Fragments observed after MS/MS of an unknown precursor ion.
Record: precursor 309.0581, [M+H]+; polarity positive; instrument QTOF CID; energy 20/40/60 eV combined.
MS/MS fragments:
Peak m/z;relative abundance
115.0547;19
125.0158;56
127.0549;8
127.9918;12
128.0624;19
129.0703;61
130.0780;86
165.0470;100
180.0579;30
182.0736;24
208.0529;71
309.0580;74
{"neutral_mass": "308.0499", "fragments": "208.0529 C11H11ClNO+, 182.0736 C10H13ClN+, 180.0579 C10H11ClN+, 165.0470 C10H10Cl+, 130.0780 C10H10+, 129.0703 C10H9+, 125.0158 C7H6Cl+, 115.0547 C9H7+", "formula": "C13H13ClN4OS", "smiles": "O=C(Nc1cnns1)N1CCCC1c1ccccc1Cl"}
